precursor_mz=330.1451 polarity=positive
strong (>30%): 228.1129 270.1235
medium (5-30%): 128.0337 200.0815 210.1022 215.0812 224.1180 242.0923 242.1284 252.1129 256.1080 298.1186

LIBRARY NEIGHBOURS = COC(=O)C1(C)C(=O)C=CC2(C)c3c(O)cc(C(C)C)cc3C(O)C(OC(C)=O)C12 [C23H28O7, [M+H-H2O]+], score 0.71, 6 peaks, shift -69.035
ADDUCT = [M+H]+
NEUTRAL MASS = 329.1376
CANDIDATE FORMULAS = C17H19N3O4 (+0.8 ppm), C10H25ClN5O3P (-1.6 ppm), C12H28ClN3OS2 (+4.8 ppm); 24 CHNOPSFCl formulas within 5 ppm
FORMULA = C17H19N3O4
PRECURSOR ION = C17H20N3O4+
SMILES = COCC(=O)N1CCCc2ccc(NC(=O)c3cc(C)on3)cc21
INSTRUMENT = Orbitrap ID-X
COLLISION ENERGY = NCE 30%
